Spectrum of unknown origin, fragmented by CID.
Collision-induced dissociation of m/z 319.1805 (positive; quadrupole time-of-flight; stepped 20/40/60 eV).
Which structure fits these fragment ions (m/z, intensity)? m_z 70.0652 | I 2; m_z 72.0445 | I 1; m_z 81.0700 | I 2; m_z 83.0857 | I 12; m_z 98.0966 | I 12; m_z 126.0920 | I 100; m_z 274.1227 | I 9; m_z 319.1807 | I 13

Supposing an [M+H]+ ion, M works out to 319.1805 - 1.0073 = 318.1732 Da.
Elemental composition C13H26N4O3S (+2.1 ppm, RDBE 3), picked from 26 formulas within 10 ppm.
Product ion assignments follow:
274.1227 C11H20N3O3S+, loss of dimethylamine or ethylamine (C2H7N)
126.0920 C7H12NO+, loss of C6H15N3O2S
98.0966 C6H12N+, loss of C7H15N3O3S
83.0857 C6H11+, loss of C7H16N4O3S
Fragment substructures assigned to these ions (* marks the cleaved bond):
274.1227 *S(=O)(=O)N1CCN(C(=O)N2CCCCCC2)CC1
126.0920 *C(=O)N1CCCCCC1
98.0966 *N1CCCCCC1
83.0857 *CCCCCC*
The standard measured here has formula C13H26N4O3S and structure CN(C)S(=O)(=O)N1CCN(C(=O)N2CCCCCC2)CC1.
